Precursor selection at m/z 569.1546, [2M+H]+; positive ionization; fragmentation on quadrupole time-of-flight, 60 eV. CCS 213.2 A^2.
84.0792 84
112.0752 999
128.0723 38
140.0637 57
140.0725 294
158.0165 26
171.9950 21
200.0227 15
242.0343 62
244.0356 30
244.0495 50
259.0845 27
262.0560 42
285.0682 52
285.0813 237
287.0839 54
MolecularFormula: C13H14ClFN2O2
Precursor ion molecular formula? C26H29Cl2F2N4O4+
For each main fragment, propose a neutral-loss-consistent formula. 128.0723 C6H10NO2+; 112.0752 C6H10NO+; 84.0792 C5H10N+
Groups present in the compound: amide; lactam; benzene ring; aryl fluoride; aryl chloride
Best-matching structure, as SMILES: CN1CC(C(=O)Nc2ccc(F)c(Cl)c2)CCC1=O
